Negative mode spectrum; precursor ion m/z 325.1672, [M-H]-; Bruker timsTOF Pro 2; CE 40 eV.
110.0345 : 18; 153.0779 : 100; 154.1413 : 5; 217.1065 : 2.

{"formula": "C18H22N4O2", "fragments": "153.0779 C6H9N4O-, 110.0345 C4H4N3O-", "smiles": "O=C(CC1CC1Cc1ccccc1)N1CCOCC1c1nc[nH]n1"}
